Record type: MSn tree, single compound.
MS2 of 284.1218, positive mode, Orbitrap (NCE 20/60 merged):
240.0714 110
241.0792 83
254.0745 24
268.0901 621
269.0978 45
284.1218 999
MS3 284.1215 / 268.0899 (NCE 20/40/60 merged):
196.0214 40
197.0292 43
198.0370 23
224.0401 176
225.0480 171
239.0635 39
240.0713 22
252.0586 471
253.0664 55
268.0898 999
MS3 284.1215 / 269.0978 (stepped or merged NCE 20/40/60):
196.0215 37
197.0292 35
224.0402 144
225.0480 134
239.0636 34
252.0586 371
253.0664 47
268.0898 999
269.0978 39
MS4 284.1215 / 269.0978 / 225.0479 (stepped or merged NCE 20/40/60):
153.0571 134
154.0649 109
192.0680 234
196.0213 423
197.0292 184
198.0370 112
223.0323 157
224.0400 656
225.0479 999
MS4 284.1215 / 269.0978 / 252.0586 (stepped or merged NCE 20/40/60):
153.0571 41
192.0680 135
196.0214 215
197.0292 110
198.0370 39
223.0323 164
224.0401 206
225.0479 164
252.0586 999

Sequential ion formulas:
C16H18N3S+, minus CH4 gives C15H14N3S+
C16H18N3S+, minus CH3 gives C15H15N3S+, minus C2H6N gives C13H9N2S+
C16H18N3S+, minus CH3 gives C15H15N3S+, minus CH5 gives C14H10N3S+
1. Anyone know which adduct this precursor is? [M]+
2. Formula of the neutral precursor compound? C16H18N3S+
3. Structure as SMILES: CN(C)c1ccc2nc3ccc(=[N+](C)C)cc-3sc2c1
4. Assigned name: 3-N,3-N,7-N,7-N-tetramethylphenothiazin-5-ium-3,7-diamine
